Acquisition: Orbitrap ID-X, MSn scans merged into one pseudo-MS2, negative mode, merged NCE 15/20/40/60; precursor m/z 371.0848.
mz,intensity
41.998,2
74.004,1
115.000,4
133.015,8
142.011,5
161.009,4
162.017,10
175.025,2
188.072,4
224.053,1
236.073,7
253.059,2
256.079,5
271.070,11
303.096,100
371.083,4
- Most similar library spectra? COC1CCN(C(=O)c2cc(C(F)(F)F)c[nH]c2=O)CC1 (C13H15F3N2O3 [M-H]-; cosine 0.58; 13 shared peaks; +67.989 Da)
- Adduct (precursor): [M]-
- Give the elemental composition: C16H16ClF2N3O3
- What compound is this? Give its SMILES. c1cc(OC(F)F)ccc1C1CN(c2nc(OC)ncc2Cl)CCO1
